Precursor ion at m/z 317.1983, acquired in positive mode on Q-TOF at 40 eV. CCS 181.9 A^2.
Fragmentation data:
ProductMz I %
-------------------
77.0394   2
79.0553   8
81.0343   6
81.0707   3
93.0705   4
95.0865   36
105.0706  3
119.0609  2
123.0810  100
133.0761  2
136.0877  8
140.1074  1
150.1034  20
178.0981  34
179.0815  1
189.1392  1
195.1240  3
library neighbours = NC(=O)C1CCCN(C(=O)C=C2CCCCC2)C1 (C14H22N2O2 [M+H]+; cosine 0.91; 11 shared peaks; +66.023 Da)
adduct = [M+H]+
candidate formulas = C14H25FN4O3 (-0.1 ppm), C17H24N4O2 (+3.5 ppm), C12H25ClN8 (+6.2 ppm), C12H24F4N4O (+7.6 ppm), C22H24N2 (-9.3 ppm); 19 CHNOPSFCl formulas within 10 ppm
formula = C17H24N4O2
smiles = Cn1nccc1C1NC(=O)CCC1NC(=O)C=C1CCCCC1
